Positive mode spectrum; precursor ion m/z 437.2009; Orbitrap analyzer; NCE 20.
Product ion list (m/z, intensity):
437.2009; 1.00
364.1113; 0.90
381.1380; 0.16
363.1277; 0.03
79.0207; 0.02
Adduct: [M+H]+
Candidate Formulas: C24H28N4O2S (+0.7 ppm), C18H35F3O4S2 (+1.7 ppm), C15H34ClFN4O5S (+3.2 ppm), C11H24F4N10O4 (+4.2 ppm); 87 CHNOPSFCl formulas within 5 ppm
Formula: C24H28N4O2S
Precursor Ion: C24H29N4O2S+
Fragments: 381.1380 C20H21N4O2S+, 364.1113 C20H18N3O2S+
Neutral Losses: C4H8 (butene) to 381.1380
Rdbe: 13
Smiles: Cc1ccc(CNC(=O)c2ccc(-n3ccnc3SCC(=O)NC(C)(C)C)cc2)cc1
